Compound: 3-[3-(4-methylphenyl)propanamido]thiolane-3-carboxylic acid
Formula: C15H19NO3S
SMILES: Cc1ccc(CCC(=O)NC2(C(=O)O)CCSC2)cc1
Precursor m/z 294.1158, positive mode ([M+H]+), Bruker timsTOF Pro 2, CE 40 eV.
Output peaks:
105.0706	100	C8H9+
119.0863	52	C9H11+
131.0167	41	C5H7O2S+
102.0377	29	C4H8NS+
85.0112	18	C4H5S+
148.0434	15	C5H10NO2S+
87.0267	14	C4H7S+
91.0545	6	C7H7+
117.0704	5	C9H9+
79.0553	3	C6H7+
103.0547	3	C8H7+
77.0394	3	C6H5+
Ion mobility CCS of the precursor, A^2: 161.3
